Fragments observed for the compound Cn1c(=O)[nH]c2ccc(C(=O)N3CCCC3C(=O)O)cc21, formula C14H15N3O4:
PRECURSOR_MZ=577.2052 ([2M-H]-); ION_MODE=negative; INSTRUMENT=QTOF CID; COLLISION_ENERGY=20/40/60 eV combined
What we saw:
strong (>30%): 288.0996
medium (5-30%): 242.0938 147.0563 244.1098 175.0515 216.0780
Ion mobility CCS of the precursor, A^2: 220.7
